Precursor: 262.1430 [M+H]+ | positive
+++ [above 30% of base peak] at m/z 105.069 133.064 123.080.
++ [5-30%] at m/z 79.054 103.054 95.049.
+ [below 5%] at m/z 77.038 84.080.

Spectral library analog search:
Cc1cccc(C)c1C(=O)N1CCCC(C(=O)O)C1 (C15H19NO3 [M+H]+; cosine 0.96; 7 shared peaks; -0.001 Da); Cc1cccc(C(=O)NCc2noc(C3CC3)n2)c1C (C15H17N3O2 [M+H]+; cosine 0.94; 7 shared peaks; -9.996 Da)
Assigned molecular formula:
C15H19NO3
Q: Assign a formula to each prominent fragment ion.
133.064 C9H9O+; 105.069 C8H9+; 79.054 C6H7+
DBE:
7
Moieties:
carboxylic acid, amide, benzene ring, piperidine
Please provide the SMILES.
Cc1cc(C)cc(C(=O)N2CCCC(C(=O)O)C2)c1
MS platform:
Orbitrap ID-X
CE:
NCE 60%
